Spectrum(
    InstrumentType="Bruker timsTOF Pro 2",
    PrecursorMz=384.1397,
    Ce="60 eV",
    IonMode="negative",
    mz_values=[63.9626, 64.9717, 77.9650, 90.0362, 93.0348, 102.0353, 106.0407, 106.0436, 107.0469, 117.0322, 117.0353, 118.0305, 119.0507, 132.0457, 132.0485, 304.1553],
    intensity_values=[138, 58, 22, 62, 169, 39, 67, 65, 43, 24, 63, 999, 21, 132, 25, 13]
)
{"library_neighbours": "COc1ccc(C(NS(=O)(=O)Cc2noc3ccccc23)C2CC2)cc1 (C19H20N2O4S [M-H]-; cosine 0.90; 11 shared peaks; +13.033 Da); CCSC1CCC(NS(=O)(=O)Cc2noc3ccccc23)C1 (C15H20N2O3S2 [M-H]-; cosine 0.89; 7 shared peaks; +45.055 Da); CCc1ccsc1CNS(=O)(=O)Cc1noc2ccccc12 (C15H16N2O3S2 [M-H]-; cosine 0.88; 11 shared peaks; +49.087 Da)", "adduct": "[M-H]-", "formula": "C20H23N3O3S", "fragments": "132.0457 C8H6NO-; 118.0305 C7H4NO-; 117.0353 C8H5O-; 102.0353 C7H4N-; 90.0362 C6H4N-; 64.9717 HO2S-; 63.9626 O2S-", "smiles": "CC(NS(=O)(=O)Cc1noc2ccccc12)c1cccc(N2CCCC2)c1"}
